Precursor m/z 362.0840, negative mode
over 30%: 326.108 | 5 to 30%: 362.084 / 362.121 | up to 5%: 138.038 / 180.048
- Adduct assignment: [M+Cl]-
- Formula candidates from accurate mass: C10H20Cl2FN7 (+1.4 ppm), C11H17F4N5S (+1.6 ppm), C15H21NO5S (+1.7 ppm), C16H17N5OS (-2.4 ppm), C8H19ClFN9S (-3.3 ppm); 24 CHNOPSFCl formulas within 5 ppm
- Chemical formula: C16H17N5OS
- What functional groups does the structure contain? amide; thioether; benzene ring; imidazole
- SMILES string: CSc1ccc(NC(=O)CCNc2cnc3cnccn23)cc1
- Molecule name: 3-({IMIDAZO[1,2-A]PYRAZIN-3-YL}AMINO)-N-[4-(METHYLSULFANYL)PHENYL]PROPANAMIDE
- Instrument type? Orbitrap ID-X
- CE: NCE 15%
